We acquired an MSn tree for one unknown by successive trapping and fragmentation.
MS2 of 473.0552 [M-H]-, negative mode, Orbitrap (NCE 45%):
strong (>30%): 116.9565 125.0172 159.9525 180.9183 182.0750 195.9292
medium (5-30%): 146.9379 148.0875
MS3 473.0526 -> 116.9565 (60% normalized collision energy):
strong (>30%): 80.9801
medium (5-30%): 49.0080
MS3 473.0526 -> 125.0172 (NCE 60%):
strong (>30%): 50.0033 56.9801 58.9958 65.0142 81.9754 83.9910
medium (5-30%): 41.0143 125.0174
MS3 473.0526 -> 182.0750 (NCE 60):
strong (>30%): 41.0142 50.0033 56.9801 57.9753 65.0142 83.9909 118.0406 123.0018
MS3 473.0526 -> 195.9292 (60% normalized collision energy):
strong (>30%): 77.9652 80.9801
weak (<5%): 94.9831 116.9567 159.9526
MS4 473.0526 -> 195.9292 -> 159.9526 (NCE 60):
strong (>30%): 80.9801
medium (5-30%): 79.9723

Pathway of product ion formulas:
C18H22ClN4O3S3- -(C14H20N4O3S2)-> C4H2ClS-
C18H22ClN4O3S3- -(C13H17ClN2O3S2)-> C5H5N2S-
C18H22ClN4O3S3- -(C10H10ClNO3S2)-> C8H12N3S-
C18H22ClN4O3S3- -(C14H19N3OS)-> C4H3ClNO2S2- -(ClH)-> C4H2NO2S2-
{"formula": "C18H23ClN4O3S3", "smiles": "S(=O)(=O)(c1ccc(Cl)s1)N1CCC(C(=O)Nc2nc3c(s2)CN(CC)CC3)CC1"}
